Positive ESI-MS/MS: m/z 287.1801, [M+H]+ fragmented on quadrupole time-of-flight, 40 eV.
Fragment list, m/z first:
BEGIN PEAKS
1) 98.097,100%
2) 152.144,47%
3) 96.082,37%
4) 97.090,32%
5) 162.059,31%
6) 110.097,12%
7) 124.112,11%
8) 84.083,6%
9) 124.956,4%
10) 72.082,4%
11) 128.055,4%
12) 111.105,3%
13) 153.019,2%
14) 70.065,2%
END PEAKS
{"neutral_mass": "286.1715", "fragments": "162.059 C6H12NO2S+, 152.144 C10H18N+, 98.097 C6H12N+, 97.090 C6H11N+, 96.082 C6H10N+", "formula": "C14H26N2O2S", "smiles": "O=S(=O)(CC1CC1)N1CCCC(N2CCCC2)CC1"}
